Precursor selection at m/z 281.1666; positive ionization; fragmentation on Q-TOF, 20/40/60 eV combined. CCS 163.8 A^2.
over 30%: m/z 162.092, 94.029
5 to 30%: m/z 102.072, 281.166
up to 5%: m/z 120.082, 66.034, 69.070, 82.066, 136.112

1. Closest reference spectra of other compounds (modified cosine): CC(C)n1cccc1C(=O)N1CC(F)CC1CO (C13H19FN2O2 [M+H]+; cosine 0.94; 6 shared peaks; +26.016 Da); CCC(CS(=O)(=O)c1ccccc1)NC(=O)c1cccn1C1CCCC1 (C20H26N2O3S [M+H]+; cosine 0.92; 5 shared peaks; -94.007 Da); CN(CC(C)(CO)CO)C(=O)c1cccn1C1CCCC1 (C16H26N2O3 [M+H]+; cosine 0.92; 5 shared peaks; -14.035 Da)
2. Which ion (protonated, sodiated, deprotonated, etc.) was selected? [M+H]+
3. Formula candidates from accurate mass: C8H21FN8S (-0.2 ppm), C15H21FN2O2 (+2.2 ppm), C8H18F2N8O (+7.7 ppm); 13 CHNOPSFCl formulas within 10 ppm
4. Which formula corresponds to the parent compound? C15H21FN2O2
5. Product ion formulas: 162.092 C10H12NO+, 120.082 C5H11FNO+, 102.072 C5H9FN+, 94.029 C5H4NO+, 66.034 C4H4N+
6. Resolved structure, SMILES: O=C(c1cccn1C1CCCC1)N1CC(F)CC1CO
